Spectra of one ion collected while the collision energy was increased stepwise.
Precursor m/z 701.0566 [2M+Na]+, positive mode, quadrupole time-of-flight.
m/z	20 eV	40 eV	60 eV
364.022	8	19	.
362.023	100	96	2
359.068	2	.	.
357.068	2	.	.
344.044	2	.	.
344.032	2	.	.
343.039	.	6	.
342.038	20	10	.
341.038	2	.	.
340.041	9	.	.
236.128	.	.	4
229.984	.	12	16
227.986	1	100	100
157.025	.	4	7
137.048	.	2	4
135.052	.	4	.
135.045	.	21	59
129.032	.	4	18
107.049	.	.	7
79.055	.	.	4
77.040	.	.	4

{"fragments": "227.986 C7H8ClNNaO2S+; 135.045 C8H7O2+; 129.032 C7H6NaO+", "formula": "C15H14ClNO4S", "smiles": "CN(C(C(=O)O)c1ccccc1)S(=O)(=O)c1ccccc1Cl"}
